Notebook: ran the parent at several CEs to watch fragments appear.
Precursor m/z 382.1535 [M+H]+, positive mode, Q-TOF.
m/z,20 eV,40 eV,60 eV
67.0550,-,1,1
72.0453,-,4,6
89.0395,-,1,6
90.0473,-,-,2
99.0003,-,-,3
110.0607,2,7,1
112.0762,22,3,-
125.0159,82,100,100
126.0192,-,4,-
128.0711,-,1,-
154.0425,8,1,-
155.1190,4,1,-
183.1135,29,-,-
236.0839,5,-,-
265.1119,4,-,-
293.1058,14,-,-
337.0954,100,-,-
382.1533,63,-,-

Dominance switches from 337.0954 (C16H18ClN2O4+) to 125.0159 (C7H6Cl+) across the collision energy range.
{"fragments": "337.0954 C16H18ClN2O4+; 293.1058 C15H18ClN2O2+; 183.1135 C9H15N2O2+; 125.0159 C7H6Cl+; 112.0762 C6H10NO+", "formula": "C18H24ClN3O4", "smiles": "N1(C(=O)N(C)C)CCC(C(=O)N(CC(=O)O)Cc2ccc(Cl)cc2)CC1"}
